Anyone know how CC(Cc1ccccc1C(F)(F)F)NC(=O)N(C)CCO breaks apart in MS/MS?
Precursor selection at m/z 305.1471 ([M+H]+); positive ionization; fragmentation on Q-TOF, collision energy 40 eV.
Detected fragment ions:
74.0607, 13%
76.0762, 100%
127.0544, 5%
144.0814, 24%
147.0612, 36%
159.0429, 85%
164.0883, 27%
167.0677, 9%
Collision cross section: 161.7
